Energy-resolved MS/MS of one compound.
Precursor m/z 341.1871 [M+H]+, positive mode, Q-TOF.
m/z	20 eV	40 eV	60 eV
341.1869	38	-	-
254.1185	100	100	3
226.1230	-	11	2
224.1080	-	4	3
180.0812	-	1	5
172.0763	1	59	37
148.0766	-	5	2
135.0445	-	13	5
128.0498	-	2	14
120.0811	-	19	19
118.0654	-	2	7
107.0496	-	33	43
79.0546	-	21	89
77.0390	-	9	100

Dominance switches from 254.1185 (C16H16NO2+) to 77.0390 (C6H5+) across the collision energy range.
FRAGMENTS	254.1185 C16H16NO2+, 226.1230 C15H16NO+, 172.0763 C11H10NO+, 135.0445 C8H7O2+, 128.0498 C9H6N+, 120.0811 C8H10N+, 107.0496 C7H7O+, 79.0546 C6H7+
FORMULA	C20H24N2O3
SMILES	c1cccc(N(CCN2CCOCC2)C(=O)C2CC2c2ccco2)c1
NAME	2-(furan-2-yl)-N-[2-(morpholin-4-yl)ethyl]-N-phenylcyclopropane-1-carboxamide
